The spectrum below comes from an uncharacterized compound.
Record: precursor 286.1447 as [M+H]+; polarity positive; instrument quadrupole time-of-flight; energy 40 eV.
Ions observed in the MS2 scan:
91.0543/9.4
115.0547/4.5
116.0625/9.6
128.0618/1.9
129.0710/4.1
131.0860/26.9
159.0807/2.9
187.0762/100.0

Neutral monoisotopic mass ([M+H]+): 286.1447 - 1.0073 = 285.1374 Da
Got 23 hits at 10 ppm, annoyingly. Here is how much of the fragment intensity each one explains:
C8H21FN5O3P +2.9 ppm, 93%
C17H19NO3 +3.3 ppm, 96%
C11H20N5O2P +6.9 ppm, 99%
C10H16FN7O2 +8.7 ppm, 96%
Result: C17H19NO3 (+3.3 ppm, RDBE 9). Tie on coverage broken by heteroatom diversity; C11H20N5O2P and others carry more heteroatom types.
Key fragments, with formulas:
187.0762 C12H11O2+, loss of C5H9NO
131.0860 C10H11+, loss of C7H9NO3
129.0710 C10H9+, loss of C7H11NO3
116.0625 C9H8+, loss of C8H12NO3
115.0547 C9H7+, loss of C8H13NO3
Substructure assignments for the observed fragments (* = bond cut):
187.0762 *C(=O)c1oc2c(C)ccc(C)c2c1C
Result: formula C17H19NO3, SMILES C#CCC(CO)NC(=O)c1oc2c(C)ccc(C)c2c1C
